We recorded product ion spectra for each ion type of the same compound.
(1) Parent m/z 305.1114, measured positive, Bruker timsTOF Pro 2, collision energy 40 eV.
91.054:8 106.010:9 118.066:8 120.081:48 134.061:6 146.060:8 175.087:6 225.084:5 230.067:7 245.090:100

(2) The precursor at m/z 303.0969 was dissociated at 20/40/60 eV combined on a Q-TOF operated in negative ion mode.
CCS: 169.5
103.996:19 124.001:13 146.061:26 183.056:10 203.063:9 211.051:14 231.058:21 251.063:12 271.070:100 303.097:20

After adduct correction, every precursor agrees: 304.1041 from 305.1114 as [M+H]+, 304.1042 from 303.0969 as [M-H]-.
Question: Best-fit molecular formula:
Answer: C13H15F3N2O3
Question: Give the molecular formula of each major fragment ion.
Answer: from the [M-H]- precursor, 271.070 C12H10F3N2O2-, 231.058 C12H8FN2O2-, 146.061 C9H8NO-, 124.001 C3HF3NO-, 103.996 C3F2NO-
Question: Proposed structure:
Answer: COC(=O)CNc1cc(C(=O)NCC(F)(F)F)ccc1C
